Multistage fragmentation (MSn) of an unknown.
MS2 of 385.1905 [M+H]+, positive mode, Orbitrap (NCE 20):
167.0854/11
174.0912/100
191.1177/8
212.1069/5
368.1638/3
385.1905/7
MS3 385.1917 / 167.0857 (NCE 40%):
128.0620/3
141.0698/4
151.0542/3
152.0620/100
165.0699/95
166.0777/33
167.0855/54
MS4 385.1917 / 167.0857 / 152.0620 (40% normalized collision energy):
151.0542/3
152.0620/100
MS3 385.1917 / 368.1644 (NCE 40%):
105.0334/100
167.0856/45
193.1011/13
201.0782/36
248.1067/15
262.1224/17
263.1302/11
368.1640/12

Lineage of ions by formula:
C25H25N2O2+, minus C12H14N2O2 gives C13H11+, minus CH3 gives C12H8+
C25H25N2O2+, minus H3N gives C25H22NO2+
Elemental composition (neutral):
C25H24N2O2
SMILES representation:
COc1ccc2[nH]cc(CCNC(=O)C(c3ccccc3)c3ccccc3)c2c1
